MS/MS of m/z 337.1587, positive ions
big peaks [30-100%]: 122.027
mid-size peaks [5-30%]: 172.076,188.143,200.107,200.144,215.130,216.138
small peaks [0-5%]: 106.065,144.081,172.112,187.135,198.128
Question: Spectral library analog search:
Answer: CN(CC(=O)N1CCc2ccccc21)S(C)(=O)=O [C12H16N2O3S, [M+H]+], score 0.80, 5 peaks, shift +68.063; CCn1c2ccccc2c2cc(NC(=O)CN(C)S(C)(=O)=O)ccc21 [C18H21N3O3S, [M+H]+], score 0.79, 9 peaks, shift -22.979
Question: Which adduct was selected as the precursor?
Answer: [M+H]+
Question: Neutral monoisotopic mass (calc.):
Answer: 336.1508
Question: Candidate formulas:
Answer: C14H25FN2O4S (-1.4 ppm), C17H24N2O3S (+2.0 ppm), C14H23ClF2N4O (-4.2 ppm), C17H21FN2O4 (+8.6 ppm); 50 CHNOPSFCl formulas within 10 ppm
Question: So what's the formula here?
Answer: C17H24N2O3S
Question: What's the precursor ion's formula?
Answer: C17H25N2O3S+
Question: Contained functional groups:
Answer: amide, sulfonamide, benzene ring
Question: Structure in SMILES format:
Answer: c1cccc2c1C1(C)CCCCC1N2C(=O)CN(C)S(C)(=O)=O
Question: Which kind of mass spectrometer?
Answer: Bruker timsTOF Pro 2
Question: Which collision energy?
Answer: 40 eV
Question: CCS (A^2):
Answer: 177.3
